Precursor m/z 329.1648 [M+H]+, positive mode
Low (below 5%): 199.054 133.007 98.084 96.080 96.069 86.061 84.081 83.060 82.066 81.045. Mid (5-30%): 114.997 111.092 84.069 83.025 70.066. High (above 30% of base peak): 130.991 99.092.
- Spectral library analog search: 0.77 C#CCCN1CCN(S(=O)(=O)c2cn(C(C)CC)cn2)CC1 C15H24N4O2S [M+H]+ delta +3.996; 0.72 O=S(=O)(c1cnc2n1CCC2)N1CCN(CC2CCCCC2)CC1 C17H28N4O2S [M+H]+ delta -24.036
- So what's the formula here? C14H24N4O3S
- Putative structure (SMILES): CN1CCN(S(=O)(=O)c2cnn(C3CCCC3)c2)CC1CO
- Which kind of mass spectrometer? Bruker timsTOF Pro 2
- CE: 60 eV
- CCS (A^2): 183.0
